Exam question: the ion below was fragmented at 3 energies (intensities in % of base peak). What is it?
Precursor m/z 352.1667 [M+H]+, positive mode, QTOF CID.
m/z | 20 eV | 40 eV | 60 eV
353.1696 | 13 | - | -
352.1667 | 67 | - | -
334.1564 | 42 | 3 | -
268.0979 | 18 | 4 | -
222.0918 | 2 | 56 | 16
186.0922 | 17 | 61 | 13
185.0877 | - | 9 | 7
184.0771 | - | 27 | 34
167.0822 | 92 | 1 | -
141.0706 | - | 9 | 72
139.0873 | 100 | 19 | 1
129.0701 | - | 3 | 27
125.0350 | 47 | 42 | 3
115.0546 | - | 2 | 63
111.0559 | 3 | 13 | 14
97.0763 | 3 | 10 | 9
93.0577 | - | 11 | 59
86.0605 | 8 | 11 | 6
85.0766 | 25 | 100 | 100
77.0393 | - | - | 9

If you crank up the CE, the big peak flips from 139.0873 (C7H11N2O+) to 85.0766 (C4H9N2+).
1. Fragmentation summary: 334.1564 C20H20N3O2+; 222.0918 C15H12NO+; 186.0922 C12H12NO+; 184.0771 C12H10NO+; 167.0822 C8H11N2O2+; 141.0706 C11H9+; 139.0873 C7H11N2O+; 125.0350 C5H5N2O2+
2. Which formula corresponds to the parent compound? C20H21N3O3
3. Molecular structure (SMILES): CCCc1noc(CCC(=O)Nc2ccc(Oc3ccccc3)cc2)n1
